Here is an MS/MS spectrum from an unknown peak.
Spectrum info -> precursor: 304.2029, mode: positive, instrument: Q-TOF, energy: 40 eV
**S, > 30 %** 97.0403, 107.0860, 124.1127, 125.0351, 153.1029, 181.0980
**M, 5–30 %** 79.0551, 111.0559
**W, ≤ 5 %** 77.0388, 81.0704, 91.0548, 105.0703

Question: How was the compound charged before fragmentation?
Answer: [M+H]+
Question: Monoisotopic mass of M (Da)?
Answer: 303.1947
Question: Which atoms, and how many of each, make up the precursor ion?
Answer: C17H26N3O2+
Question: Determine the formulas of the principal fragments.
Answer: 181.0980 C9H13N2O2+, 153.1029 C8H13N2O+, 125.0351 C5H5N2O2+, 124.1127 C8H14N+, 111.0559 C5H7N2O+, 107.0860 C8H11+, 97.0403 C4H5N2O+, 79.0551 C6H7+
Question: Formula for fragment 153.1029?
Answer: C8H13N2O+
Question: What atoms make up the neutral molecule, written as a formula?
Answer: C17H25N3O2
Question: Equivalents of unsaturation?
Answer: 7
Question: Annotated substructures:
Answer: amide, pyrazole
Question: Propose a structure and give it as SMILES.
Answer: CC(C)Cn1[nH]c(CC(=O)NC2C3C4CCC(C4)C23)cc1=O
